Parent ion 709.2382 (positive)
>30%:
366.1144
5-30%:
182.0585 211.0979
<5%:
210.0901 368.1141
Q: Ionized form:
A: [2M+Na]+
Q: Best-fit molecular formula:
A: C19H21NO3S
Q: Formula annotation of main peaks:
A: 366.1144 C19H21NNaO3S+; 182.0585 C10H9NNaO+
Q: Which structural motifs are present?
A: amide, methoxy, benzene ring
Q: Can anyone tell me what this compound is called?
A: N-[cyclopropyl(phenyl)methyl]-2-(3-methoxybenzenesulfinyl)acetamide
Q: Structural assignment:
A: COc1cccc(S(=O)CC(=O)NC(c2ccccc2)C2CC2)c1
Q: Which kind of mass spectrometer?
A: Bruker timsTOF Pro 2
Q: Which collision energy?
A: stepped 20/40/60 eV
Q: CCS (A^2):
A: 262.9
